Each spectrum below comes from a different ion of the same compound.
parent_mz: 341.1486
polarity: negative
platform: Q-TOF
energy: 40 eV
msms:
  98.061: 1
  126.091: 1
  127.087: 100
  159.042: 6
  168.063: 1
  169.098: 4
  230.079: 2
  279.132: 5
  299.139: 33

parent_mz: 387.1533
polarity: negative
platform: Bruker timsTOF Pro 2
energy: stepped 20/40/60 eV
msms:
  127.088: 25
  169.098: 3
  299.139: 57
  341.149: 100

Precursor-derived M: 342.1559 from 341.1486 as [M-H]-; 342.1551 from 387.1533 as [M+HCOO]-.
- Determine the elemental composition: C17H21F3N2O2
- What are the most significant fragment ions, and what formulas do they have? from the [M-H]- precursor, 299.139 C15H18F3N2O-; 279.132 C15H17F2N2O-; 169.098 C8H13N2O2-; 159.042 C8H6F3-; 127.087 C6H11N2O-
- Molecular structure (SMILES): CC(=O)N1CCCC(C(=O)NCc2ccc(C(F)(F)F)cc2C)C1
